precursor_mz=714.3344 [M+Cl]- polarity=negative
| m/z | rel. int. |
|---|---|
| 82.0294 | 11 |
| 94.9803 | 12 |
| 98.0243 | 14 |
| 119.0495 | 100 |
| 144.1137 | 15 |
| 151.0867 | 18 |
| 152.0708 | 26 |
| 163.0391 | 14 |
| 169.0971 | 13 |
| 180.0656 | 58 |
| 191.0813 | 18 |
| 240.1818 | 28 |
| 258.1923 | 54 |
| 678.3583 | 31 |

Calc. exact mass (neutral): 679.3653. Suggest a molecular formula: C30H49N9O9. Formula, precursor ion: C30H49ClN9O9-. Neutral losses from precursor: ClH (hydrogen chloride) to 678.3583. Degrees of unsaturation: 11. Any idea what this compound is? Thymopentin. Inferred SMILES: CC(C)C(NC(=O)C(CC(=O)O)NC(=O)C(CCCCN)NC(=O)C(N)CCCN=C(N)N)C(=O)NC(Cc1ccc(O)cc1)C(=O)O. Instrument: Orbitrap ID-X. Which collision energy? stepped or merged NCE 15/20/60.
